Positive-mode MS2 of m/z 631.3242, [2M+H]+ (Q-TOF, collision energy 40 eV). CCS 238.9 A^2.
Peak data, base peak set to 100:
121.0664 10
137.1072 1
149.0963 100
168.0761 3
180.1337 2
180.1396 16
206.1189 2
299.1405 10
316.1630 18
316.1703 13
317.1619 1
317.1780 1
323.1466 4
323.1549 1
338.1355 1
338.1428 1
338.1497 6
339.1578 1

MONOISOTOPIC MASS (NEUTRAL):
315.1583
What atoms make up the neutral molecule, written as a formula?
C17H21N3O3
Q: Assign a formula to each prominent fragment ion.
299.1405 C17H19N2O3+, 180.1396 C11H18NO+, 168.0761 C7H10N3O2+, 149.0963 C10H13O+, 121.0664 C8H9O+
Which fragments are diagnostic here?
121.0664 = methoxybenzyl
Which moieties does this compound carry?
amide, methoxy, benzene ring
Elucidated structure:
COc1ccc(CC(C)N(C)C(=O)c2cc(C(N)=O)c[nH]2)cc1
